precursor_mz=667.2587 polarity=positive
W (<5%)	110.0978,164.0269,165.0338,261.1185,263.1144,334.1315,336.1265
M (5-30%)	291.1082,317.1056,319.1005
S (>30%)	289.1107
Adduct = [2M+H]+
Formula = C17H20ClN3O2
Groups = amide, benzene ring, indole, aryl chloride
Smiles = NC(=O)C1(NC(=O)Cn2ccc3ccc(Cl)cc32)CCCCC1
Instrument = Bruker timsTOF Pro 2
Collision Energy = 40 eV
Ccs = 247.2
